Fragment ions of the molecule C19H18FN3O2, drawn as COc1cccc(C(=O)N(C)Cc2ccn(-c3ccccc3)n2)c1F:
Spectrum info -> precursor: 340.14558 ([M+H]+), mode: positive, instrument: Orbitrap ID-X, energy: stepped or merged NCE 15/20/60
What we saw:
(95.04898,4%)|(103.05409,3%)|(116.04941,7%)|(117.05723,14%)|(130.06514,21%)|(156.06830,2%)|(157.07612,100%)|(340.14584,4%).
